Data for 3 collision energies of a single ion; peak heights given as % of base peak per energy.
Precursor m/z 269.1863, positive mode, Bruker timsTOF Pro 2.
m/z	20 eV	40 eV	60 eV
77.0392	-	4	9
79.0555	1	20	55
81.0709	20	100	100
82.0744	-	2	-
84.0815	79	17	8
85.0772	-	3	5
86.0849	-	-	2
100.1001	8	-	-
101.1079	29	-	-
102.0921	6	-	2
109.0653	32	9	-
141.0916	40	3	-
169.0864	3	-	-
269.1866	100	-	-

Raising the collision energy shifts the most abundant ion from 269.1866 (C14H25N2O3+) to 81.0709 (C6H9+).
- Which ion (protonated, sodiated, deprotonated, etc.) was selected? [M+H]+
- MS2 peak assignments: 141.0916 C8H13O2+; 109.0653 C7H9O+; 101.1079 C5H13N2+; 84.0815 C5H10N+; 81.0709 C6H9+; 79.0555 C6H7+
- Candidate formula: C14H24N2O3
- Candidate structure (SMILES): COC(=O)C1CCC(C(=O)N2CC(N(C)C)C2)CC1
